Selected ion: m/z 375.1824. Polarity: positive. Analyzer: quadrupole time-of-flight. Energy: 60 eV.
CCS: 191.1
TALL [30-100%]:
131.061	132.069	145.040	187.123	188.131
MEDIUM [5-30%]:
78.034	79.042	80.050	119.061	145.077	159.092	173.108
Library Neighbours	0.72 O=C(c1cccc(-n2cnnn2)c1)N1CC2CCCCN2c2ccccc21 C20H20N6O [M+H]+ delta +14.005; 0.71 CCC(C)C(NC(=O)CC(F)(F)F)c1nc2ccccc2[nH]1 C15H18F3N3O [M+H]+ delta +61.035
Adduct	[M+H]+
Candidate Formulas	C22H22N4O2 (+2.3 ppm), C18H30O6S (-3.2 ppm), C19H28F2O3S (+6.4 ppm); 82 CHNOPSFCl formulas within 10 ppm
Formula	C22H22N4O2
Fragments	188.131 C12H16N2+; 187.123 C12H15N2+; 173.108 C11H13N2+; 159.092 C10H11N2+; 145.040 C8H5N2O+; 132.069 C8H8N2+; 131.061 C8H7N2+; 79.042 C5H5N+
Smiles	C1CCCN2c3ccccc3N(C(=O)c3c(-c4ccncc4)noc3C)CC12
